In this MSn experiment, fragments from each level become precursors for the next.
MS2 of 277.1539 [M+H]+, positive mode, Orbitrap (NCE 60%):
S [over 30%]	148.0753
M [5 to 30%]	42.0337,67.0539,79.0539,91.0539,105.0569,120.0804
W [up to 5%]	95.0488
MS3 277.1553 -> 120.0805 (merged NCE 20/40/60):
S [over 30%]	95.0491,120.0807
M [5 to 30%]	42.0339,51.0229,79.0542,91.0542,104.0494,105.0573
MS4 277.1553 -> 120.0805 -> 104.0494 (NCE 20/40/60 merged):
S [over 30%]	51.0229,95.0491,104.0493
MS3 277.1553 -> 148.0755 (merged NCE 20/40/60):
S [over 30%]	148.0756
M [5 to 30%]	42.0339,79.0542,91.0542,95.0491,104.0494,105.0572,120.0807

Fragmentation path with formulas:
C15H21N2O3+ -(C7H11NO3)-> C8H10N+ -(CH4)-> C7H6N+
C15H21N2O3+ -(C6H11NO2)-> C9H10NO+
Predicted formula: C15H20N2O3
In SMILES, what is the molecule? CN(C)c1ccc(C(=O)N2CCC(C(=O)O)CC2)cc1
